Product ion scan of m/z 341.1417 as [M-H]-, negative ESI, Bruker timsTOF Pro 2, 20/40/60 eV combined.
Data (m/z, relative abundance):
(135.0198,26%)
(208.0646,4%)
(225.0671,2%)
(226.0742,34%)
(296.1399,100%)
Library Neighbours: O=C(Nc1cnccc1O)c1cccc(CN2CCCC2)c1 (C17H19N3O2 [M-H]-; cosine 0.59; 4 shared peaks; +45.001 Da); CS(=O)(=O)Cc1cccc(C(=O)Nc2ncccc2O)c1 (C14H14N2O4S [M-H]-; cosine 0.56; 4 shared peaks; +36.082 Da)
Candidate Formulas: C18H19FN4O2 (-0.7 ppm), C10H21ClF2N8O (-1.5 ppm), C13H25ClF2N4S (+9.7 ppm); 52 CHNOPSFCl formulas within 10 ppm
Formula: C18H19FN4O2
Smiles: CCN1C(=O)CC(CNC(=O)c2ccncc2F)C1c1cccnc1
